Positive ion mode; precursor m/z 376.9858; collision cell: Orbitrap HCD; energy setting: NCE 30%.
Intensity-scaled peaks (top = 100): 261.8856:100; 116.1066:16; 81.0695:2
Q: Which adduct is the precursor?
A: [M+H]+
Q: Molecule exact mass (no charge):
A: 375.9786
Q: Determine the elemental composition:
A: C13H18Br2N2O
Q: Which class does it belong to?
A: Benzene and substituted derivatives / Phenylmethylamines
Q: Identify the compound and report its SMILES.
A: Nc1c(Br)cc(Br)cc1CNC1CCC(O)CC1
